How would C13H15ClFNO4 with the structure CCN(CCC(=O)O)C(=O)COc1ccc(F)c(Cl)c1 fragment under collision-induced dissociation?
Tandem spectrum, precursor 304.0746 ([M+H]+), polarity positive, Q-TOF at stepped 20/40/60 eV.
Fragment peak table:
MZ: 95.0299; ab: 30 / MZ: 128.9909; ab: 70 / MZ: 159.0020; ab: 86 / MZ: 216.0592; ab: 40 / MZ: 244.0544; ab: 100 / MZ: 286.0637; ab: 36
Ion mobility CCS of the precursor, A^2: 168.4
